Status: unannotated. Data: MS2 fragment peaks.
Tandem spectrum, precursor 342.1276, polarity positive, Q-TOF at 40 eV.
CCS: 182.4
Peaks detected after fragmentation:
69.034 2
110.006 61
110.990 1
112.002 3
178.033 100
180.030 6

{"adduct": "[M+H]+", "formula": "C18H19N3O2S", "smiles": "c1(-c2ccsc2)nc(CN(C)CC(=O)Nc2ccccc2)c(C)o1"}
